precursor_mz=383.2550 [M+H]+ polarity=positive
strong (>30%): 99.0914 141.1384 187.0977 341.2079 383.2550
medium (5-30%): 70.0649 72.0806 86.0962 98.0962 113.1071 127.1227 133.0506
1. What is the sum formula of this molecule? C21H30N6O
2. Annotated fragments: 341.2079 C18H25N6O+, 187.0977 C10H11N4+, 141.1384 C8H17N2+, 133.0506 C6H5N4+, 99.0914 C5H11N2+, 98.0962 C6H12N+, 72.0806 C4H10N+, 70.0649 C4H8N+
3. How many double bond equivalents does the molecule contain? 10
4. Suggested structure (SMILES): n1ccnc(N2CCC(OCC#CCN3CCN(C(C)C)CC3)CC2)c1C#N
5. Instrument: Orbitrap ID-X
6. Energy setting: NCE 45%
